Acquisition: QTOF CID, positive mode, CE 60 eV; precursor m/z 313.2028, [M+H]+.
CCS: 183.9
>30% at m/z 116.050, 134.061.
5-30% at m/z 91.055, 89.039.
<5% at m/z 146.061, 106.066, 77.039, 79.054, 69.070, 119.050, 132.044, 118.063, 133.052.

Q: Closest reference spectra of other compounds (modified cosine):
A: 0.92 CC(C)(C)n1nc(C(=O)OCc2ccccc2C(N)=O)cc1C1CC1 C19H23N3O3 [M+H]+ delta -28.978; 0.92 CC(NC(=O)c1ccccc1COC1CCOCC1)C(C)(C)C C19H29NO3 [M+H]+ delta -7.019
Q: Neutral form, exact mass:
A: 312.1950
Q: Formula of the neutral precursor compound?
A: C18H24N4O
Q: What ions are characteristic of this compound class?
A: 91.055 = benzyl/tropylium, 77.039 = phenyl
Q: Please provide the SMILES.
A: c1ccc(C(=O)NCC2(CC(C)C)CC2)c(Cn2cncn2)c1
Q: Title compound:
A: N-{[1-(2-methylpropyl)cyclopropyl]methyl}-2-[(1H-1,2,4-triazol-1-yl)methyl]benzamide
